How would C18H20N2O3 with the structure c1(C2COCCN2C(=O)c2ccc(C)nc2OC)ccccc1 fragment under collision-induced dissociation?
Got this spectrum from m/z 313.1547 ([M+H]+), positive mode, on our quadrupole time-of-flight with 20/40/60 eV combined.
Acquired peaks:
92.050 ... 18 (C6H6N+) | 94.066 ... 4 (C6H8N+) | 120.046 ... 8 (C7H6NO+) | 122.061 ... 4 (C7H8NO+) | 135.056 ... 3 (C7H7N2O+) | 136.041 ... 7 (C7H6NO2+) | 149.072 ... 28 (C8H9N2O+) | 150.056 ... 100 (C8H8NO2+) | 152.072 ... 3 (C8H10NO2+) | 193.098 ... 47 (C10H13N2O2+) | 313.155 ... 59 (C18H21N2O3+)
CCS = 172.2
